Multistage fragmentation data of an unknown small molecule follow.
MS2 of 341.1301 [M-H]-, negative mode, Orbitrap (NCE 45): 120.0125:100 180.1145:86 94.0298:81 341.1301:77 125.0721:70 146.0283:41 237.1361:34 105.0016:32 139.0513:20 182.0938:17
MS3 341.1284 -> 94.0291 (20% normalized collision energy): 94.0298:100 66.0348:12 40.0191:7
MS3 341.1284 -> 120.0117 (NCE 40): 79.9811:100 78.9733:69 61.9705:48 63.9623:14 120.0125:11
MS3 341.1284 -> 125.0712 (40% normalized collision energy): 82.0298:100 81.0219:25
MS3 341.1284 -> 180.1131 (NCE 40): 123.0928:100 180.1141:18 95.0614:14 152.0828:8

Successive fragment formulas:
C14H21N4O4S- -(C11H15N3O2)-> C3H6NO2S-
C14H21N4O4S- -(C5H7NO3S)-> C9H14N3O-
Q: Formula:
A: C14H22N4O4S
Q: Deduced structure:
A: Cn1cc(N2CCC(NS(=O)(=O)C3CC3)CC2)c(=O)n(C)c1=O
Q: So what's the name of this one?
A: N-[1-(1,3-dimethyl-2,4-dioxo-1,2,3,4-tetrahydropyrimidin-5-yl)piperidin-4-yl]cyclopropanesulfonamide
